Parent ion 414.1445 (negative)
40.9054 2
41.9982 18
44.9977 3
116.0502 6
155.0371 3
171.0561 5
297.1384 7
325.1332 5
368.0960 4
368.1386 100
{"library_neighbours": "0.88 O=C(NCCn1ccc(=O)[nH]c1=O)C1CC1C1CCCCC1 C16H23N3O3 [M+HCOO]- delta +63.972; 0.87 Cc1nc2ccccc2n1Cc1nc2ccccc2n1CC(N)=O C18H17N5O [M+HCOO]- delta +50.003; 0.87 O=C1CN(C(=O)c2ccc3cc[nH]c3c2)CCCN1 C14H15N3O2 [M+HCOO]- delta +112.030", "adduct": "[M+HCOO]-", "formula": "C23H19N3O2", "precursor_ion": "C24H20N3O4-", "fragments": "368.1386 C23H18N3O2-; 325.1332 C22H17N2O-; 297.1384 C21H17N2-; 171.0561 C10H7N2O-; 116.0502 C8H6N-; 41.9982 CNO-", "neutral_losses": "CH2O2 (formic acid from the adduct) to 368.1386", "class": "Indoles", "smiles": "O=C1NC(=O)C(c2cn3c4c(cccc24)CCC3)C1c1c[nH]c2ccccc12", "name": "Tivantinib", "instrument": "Orbitrap ID-X, MSn scans merged into one pseudo-MS2", "collision_energy": "merged NCE 15/20/40/60"}
